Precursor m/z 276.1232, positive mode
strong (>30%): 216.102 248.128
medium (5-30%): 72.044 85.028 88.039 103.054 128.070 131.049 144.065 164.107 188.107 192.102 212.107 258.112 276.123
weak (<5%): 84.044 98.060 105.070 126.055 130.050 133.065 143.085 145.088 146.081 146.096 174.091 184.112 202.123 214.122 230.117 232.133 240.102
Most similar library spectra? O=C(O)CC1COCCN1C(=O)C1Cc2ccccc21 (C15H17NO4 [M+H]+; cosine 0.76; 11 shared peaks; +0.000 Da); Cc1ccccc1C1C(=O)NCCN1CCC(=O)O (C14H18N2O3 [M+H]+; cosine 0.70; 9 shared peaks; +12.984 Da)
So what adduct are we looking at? [M+H]+
Which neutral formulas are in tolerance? C15H17NO4 (+0.6 ppm), C13H19F2NOS (+1.4 ppm), C8H17N7O2S (-1.9 ppm), C10H20F3NO2S (-2.8 ppm), C12H18FNO5 (-3.6 ppm); 10 CHNOPSFCl formulas within 5 ppm
Based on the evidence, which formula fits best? C15H17NO4
For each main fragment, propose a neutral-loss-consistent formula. 258.112 C15H16NO3+; 248.128 C14H18NO3+; 216.102 C13H14NO2+; 144.065 C6H10NO3+; 128.070 C6H10NO2+; 103.054 C8H7+; 88.039 C3H6NO2+; 72.044 C3H6NO+
Q: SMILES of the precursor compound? O=C(O)CC1CN(C(=O)C2Cc3ccccc32)CCO1
Substance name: 2-(4-{bicyclo[4.2.0]octa-1,3,5-triene-7-carbonyl}morpholin-2-yl)acetic acid
MS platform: Orbitrap ID-X
Collision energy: NCE 20%
